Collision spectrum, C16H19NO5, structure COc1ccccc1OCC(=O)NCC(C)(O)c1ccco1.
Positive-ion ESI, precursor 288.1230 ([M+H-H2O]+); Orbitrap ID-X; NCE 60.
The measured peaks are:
m/z 79.054 12 [C6H7+], 91.054 8 [C7H7+], 94.065 8 [C6H8N+], 95.049 17 [C6H7O+], 108.080 8 [C7H10N+], 121.028 9 [C7H5O2+], 122.036 100 [C7H6O2+], 136.075 28 [C8H10NO+]
